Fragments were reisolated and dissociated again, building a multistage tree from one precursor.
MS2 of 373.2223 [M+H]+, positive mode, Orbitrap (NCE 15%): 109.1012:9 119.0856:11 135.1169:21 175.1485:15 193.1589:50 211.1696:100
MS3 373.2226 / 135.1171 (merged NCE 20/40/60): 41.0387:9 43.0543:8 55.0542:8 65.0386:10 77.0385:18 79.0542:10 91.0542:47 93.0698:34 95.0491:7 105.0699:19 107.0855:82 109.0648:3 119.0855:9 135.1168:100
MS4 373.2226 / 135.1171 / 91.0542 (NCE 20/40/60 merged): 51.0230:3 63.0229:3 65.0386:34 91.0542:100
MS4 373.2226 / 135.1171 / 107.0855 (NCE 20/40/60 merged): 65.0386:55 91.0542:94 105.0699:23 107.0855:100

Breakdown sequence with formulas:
C19H33O7+, minus C9H18O7 gives C10H15+, minus C3H8 gives C7H7+
C19H33O7+, minus C9H18O7 gives C10H15+, minus C2H4 gives C8H11+
Formula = C19H32O7
Name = 3,5,5-Trimethyl-4-[3-(beta-D-glucopyranosyloxy)butyl]-2-cyclohexene-1-one
Smiles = CC1=CC(=O)CC(C)(C)C1CCC(C)OC1OC(CO)C(O)C(O)C1O
Reported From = Epimedium sagittatum, Epimedium grandiflorum
